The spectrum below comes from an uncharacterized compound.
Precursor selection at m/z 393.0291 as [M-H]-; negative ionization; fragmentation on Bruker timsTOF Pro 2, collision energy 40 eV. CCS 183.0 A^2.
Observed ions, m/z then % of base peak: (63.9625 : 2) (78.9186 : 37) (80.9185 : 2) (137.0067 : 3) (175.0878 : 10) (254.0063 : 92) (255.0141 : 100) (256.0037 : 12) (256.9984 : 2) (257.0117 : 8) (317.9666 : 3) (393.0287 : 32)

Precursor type [M-H]-; M(neutral) = 393.0291 + 1.0073 = 394.0364 Da.
The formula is C14H20BrFN2O3S (+0.4 ppm, RDBE 5).
Fragment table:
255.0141 C10H12BrN2O-, loss of C4H7FO2S
175.0878 C10H11N2O-, loss of C4H8BrFO2S
78.9186 Br-, loss of C14H19FN2O3S; bromide
Correct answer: O=S(=O)(CCCCF)Nc1cc(N2CCOCC2)ccc1Br with formula C14H20BrFN2O3S
